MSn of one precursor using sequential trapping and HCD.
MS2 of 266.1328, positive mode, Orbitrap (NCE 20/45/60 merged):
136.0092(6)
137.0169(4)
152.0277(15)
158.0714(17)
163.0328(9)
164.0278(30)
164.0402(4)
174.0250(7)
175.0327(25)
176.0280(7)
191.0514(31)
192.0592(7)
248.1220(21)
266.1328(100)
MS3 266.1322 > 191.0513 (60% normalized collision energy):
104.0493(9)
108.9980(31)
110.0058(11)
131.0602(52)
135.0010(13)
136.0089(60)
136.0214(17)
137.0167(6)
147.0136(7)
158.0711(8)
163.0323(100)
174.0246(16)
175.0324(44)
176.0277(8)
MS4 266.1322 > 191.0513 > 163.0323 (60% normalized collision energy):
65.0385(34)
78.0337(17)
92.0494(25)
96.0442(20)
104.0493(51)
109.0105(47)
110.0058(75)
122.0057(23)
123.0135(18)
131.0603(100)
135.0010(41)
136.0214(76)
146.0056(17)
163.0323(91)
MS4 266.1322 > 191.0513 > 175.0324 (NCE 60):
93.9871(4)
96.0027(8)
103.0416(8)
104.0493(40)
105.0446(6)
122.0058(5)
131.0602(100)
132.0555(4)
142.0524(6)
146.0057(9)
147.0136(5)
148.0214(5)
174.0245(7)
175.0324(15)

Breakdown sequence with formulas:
C13H20N3OS+ -(C4H11O)-> C9H9N3S+ -(CH2N)-> C8H7N2S+
C13H20N3OS+ -(C4H11O)-> C9H9N3S+ -(H2N)-> C9H7N2S+
{"adduct": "[M+H]+", "formula": "C13H19N3OS", "smiles": "CC(C)(C)CC(O)CNc1ncnc2ccsc12"}
